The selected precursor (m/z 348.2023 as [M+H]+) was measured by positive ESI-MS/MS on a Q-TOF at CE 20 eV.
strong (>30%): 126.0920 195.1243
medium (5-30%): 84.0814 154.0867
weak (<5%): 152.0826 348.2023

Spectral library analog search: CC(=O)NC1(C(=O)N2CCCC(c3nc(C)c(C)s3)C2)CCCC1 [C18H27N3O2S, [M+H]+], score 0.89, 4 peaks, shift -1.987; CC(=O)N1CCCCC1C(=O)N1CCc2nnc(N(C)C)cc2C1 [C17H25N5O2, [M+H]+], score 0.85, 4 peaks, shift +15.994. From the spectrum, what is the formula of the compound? C17H25N5O3. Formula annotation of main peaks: 195.1243 C9H15N4O+; 154.0867 C8H12NO2+; 126.0920 C7H12NO+. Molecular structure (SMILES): COc1ccnc(N2CCN(C(=O)C(C)(NC(C)=O)C3CC3)CC2)n1.
